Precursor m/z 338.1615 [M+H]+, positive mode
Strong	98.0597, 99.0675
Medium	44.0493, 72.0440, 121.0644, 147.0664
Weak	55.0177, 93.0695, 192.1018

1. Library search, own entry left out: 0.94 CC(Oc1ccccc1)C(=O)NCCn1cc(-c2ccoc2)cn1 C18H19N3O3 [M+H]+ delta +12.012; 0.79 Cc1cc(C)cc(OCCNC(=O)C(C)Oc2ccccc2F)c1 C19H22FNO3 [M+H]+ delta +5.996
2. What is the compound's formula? C18H19N5O2
3. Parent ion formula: C18H20N5O2+
4. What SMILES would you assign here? C(Cn1ccnc1-c1cnccn1)NC(=O)C(C)Oc1ccccc1
5. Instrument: Orbitrap ID-X
6. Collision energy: 60% (normalized)
